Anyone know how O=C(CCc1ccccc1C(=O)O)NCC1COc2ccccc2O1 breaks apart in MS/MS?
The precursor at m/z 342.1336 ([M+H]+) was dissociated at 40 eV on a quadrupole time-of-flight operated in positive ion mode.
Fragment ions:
abundant [above 30% of base peak]	103.055 [C8H7+] 131.050 [C9H7O+] 149.061 [C9H9O2+] 188.108 [C12H14NO+] 296.129 [C18H18NO3+]
less abundant [5-30%]	91.055 [C7H7+] 119.050 [C8H7O+] 121.029 [C7H5O2+] 121.066 [C8H9O+] 133.066 [C9H9O+] 159.045 [C10H7O2+] 166.087 [C9H12NO2+]
CCS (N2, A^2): 175.3
